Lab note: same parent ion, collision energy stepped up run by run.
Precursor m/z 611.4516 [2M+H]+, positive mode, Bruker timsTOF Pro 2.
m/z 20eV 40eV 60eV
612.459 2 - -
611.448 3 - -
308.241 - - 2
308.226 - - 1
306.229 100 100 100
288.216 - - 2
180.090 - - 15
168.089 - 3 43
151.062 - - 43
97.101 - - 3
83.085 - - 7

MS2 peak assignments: 306.229 C16H28N5O+; 180.090 C7H10N5O+; 168.089 C6H10N5O+; 151.062 C6H7N4O+. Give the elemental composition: C16H27N5O. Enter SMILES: CCCC1(CCC)CCCN1C(=O)c1nc2n(n1)CCCN2.
